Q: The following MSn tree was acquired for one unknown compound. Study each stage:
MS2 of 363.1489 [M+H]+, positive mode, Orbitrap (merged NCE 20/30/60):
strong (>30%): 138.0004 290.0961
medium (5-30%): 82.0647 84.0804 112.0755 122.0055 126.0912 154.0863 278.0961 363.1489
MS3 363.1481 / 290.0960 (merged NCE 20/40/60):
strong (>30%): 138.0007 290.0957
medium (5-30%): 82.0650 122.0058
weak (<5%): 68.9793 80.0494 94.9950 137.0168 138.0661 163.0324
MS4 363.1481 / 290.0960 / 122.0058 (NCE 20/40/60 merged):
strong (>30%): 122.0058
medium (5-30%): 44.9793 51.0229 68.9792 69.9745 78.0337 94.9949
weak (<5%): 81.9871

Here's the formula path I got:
C17H23N4O3S+, minus C3H7NO gives C14H16N3O2S+, minus C8H12N2O2 gives C6H4NS+
{"formula": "C17H22N4O3S", "name": "N-({5-[5-(1-ACETYLPIPERIDIN-4-YL)-1,2,4-OXADIAZOL-3-YL]THIOPHEN-2-YL}METHYL)PROPANAMIDE", "smiles": "CCC(=O)NCc1ccc(-c2noc(C3CCN(C(C)=O)CC3)n2)s1"}
